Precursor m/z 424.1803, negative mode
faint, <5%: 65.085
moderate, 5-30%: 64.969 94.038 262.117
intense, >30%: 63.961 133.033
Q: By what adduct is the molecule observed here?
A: [M+HCOO]-
Q: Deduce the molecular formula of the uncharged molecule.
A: C20H29NO4S
Q: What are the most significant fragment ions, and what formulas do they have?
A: 133.033 C5H9O2S-, 64.969 HO2S-, 63.961 O2S-
Q: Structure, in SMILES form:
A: C1CCCC1Oc1ccccc1CNC(=O)CCS(=O)(=O)C1CCCC1
Q: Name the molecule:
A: 3-(cyclopentanesulfonyl)-N-{[2-(cyclopentyloxy)phenyl]methyl}propanamide
Q: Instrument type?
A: Bruker timsTOF Pro 2
Q: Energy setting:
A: 60 eV
Q: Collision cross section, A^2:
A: 212.0
